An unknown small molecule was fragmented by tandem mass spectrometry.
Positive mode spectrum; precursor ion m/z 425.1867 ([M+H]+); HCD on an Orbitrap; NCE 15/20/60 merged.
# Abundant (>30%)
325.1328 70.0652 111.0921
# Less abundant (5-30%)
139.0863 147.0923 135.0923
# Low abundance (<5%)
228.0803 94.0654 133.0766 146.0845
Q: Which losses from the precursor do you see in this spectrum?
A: C5H8O2 (a Boc group, as isobutene + CO2) to 325.1328
Q: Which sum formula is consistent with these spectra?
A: C19H28N4O5S
Q: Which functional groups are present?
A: amide; aniline nitrogen; sulfonamide; carbamate; benzene ring; pyrrolidine
Q: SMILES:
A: CN1c2ccccc2N(CCNC(=O)C2CCCN2C(=O)OC(C)(C)C)S1(=O)=O
